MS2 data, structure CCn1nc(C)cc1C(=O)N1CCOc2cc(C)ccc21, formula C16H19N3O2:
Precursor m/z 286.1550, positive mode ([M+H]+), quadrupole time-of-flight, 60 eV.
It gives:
# s, >30%
109.040 [C5H5N2O+]
# m, 5-30%
77.039 [C6H5+] 120.081 [C8H10N+] 134.060 [C8H8NO+]
# w, <5%
79.055 [C6H7+] 80.050 [C5H6N+] 91.054 [C7H7+] 93.071 [C7H9+] 107.050 [C7H7O+] 133.053 [C8H7NO+] 148.076 [C9H10NO+] 149.082 [C9H11NO+]
